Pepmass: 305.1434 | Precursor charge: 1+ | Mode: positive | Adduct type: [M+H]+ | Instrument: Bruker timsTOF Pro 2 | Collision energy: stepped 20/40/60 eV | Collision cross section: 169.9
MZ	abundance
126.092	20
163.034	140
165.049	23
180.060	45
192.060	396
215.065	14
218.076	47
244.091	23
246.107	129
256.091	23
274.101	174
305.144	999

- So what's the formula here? C15H20N4OS
- Structure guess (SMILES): N(C)C(=O)C1CCN(c2ncnc3sc(C)c(C)c23)CC1
